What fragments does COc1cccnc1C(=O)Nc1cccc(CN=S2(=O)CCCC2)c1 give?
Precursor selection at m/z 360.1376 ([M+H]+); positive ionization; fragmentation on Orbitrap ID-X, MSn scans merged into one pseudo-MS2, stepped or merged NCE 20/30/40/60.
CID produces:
78.034:9[C5H4N+] 129.070:7 154.065:8 184.076:45 225.066:11[C13H9N2O2+] 226.074:15[C13H10N2O2+] 241.097:100[C14H13N2O2+] 360.137:7[C18H22N3O3S+]
